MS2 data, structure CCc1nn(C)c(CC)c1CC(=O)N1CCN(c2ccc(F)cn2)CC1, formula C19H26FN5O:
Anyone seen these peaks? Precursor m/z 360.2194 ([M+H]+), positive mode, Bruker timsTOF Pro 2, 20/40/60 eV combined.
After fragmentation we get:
121.0770:25 123.0927:125 135.0926:35 136.1002:60 139.0675:103 151.1241:999 179.1188:71 182.1099:89 360.2213:953
